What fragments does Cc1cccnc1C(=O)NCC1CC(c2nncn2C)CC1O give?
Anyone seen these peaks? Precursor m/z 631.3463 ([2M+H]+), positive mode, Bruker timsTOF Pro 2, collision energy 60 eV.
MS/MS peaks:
{"ms2": [[72.0809, 0.08], [92.0507, 0.03], [120.0448, 0.11], [138.0550, 0.03], [149.0722, 0.05], [151.0746, 0.03], [162.1041, 1.00], [163.1004, 0.04], [280.1553, 0.04], [298.1673, 0.72], [316.1771, 0.27]]}
Ion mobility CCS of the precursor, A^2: 244.1
